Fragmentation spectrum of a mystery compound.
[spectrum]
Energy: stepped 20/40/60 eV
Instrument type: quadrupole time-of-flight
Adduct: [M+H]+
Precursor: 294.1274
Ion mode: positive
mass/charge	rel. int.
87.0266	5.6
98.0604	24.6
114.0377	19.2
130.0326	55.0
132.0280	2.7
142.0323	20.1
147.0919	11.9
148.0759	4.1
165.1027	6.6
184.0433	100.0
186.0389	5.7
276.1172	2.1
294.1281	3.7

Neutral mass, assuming [M+H]+: 294.1274 - 1.0073 = 293.1201 Da.
Formula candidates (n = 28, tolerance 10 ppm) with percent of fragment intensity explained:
C14H19N3O2S +1.1 ppm, 97%
C11H20FN3O3S -2.8 ppm, 93%
C9H20ClN7S +4.0 ppm, 51%
C12H24NO3PS -4.5 ppm, 87%
C15H20NO3P +7.0 ppm, 51%
Final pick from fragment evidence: C14H19N3O2S, at +1.1 ppm, RDBE 7.
Sub-formulas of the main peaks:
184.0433 C8H10NO2S+, loss of C6H10N2
165.1027 C9H13N2O+, loss of C5H7NOS
148.0759 C9H10NO+, loss of C5H10N2OS
147.0919 C9H11N2+, loss of C5H9NO2S
142.0323 C6H8NOS+, loss of C8H12N2O
130.0326 C5H8NOS+, loss of C9H12N2O
114.0377 C5H8NS+, loss of C9H12N2O2
98.0604 C5H8NO+, loss of C9H12N2OS
Fragment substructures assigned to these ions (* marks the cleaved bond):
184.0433 *C(=O)CCn1c(C)c(C)sc1=O
165.1027 *CCC(=O)NCCn1cccc1
142.0323 *Cn1c(C)c(C)sc1=O
130.0326 *n1c(C)c(C)sc1=O
Output: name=3-(4,5-dimethyl-2-oxo-2,3-dihydro-1,3-thiazol-3-yl)-N-[2-(1H-pyrrol-1-yl)ethyl]propanamide; formula=C14H19N3O2S; smiles=Cc1sc(=O)n(CCC(=O)NCCn2cccc2)c1C
